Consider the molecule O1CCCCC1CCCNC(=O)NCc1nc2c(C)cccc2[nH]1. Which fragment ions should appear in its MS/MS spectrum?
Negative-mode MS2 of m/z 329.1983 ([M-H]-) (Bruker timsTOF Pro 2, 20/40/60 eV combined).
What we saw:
131.0622   26%; 144.0696   18%; 160.0882   100%; 329.2017   2%
Ion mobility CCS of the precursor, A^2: 179.3
